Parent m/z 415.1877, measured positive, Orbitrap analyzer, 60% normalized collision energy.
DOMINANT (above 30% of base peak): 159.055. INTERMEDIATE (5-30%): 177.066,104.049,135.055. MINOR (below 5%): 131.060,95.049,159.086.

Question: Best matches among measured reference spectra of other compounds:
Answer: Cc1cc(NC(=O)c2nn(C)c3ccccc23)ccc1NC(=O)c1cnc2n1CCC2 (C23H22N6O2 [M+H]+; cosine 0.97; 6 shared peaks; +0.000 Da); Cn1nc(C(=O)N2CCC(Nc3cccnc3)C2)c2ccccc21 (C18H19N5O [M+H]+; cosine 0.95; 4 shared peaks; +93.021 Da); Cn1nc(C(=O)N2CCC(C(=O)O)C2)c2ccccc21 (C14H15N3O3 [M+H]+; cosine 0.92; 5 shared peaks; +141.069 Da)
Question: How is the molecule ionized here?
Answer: [M+H]+
Question: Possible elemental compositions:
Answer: C23H22N6O2 (0.0 ppm), C15H32ClN4O5P (+1.3 ppm), C16H28F2N2O8 (-2.3 ppm), C20H28F6S (-2.8 ppm), C22H26F4O3 (-3.3 ppm); 67 CHNOPSFCl formulas within 5 ppm
Question: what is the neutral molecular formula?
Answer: C23H22N6O2
Question: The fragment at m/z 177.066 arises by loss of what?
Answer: C14H14N4
Question: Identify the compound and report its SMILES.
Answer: Cc1cc(NC(=O)c2nn(C)c3ccccc23)ccc1NC(=O)c1cnn2c1CCC2
